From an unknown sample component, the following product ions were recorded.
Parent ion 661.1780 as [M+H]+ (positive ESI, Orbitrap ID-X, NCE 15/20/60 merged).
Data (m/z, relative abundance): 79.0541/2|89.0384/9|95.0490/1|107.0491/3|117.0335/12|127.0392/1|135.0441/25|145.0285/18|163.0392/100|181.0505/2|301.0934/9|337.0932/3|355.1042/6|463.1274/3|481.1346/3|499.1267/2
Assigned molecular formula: C31H32O16
Resolved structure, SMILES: CC(O)(CC(=O)O)CC(=O)OC1C(OC(=O)C=Cc2ccc(O)c(O)c2)CC(O)(C(=O)O)CC1OC(=O)C=Cc1ccc(O)c(O)c1
